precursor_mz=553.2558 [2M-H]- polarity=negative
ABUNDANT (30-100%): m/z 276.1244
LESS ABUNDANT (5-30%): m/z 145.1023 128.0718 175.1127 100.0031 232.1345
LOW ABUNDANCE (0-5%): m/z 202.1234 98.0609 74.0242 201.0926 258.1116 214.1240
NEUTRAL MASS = 277.1314
FORMULA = C15H19NO4
PRECURSOR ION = C30H37N2O8-
DIAGNOSTIC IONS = 74.0242 = glycinate
SMILES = C1COCCC1(C(=O)NCC(=O)O)c1ccccc1C
NAME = 2-{[4-(2-methylphenyl)oxan-4-yl]formamido}acetic acid
INSTRUMENT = Bruker timsTOF Pro 2
COLLISION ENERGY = 60 eV
CCS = 227.4
